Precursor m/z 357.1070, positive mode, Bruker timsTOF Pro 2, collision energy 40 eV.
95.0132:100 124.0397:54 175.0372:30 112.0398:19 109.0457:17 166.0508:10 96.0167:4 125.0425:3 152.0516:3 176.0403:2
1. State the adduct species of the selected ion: [M+H]+
2. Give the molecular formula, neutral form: C16H15F3N2O4
3. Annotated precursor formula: C16H16F3N2O4+
4. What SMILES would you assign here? N(Cc1ccccc1OC(F)(F)F)C(=O)CCNC(=O)c1ccco1
5. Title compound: 3-[(furan-2-yl)formamido]-N-{[2-(trifluoromethoxy)phenyl]methyl}propanamide
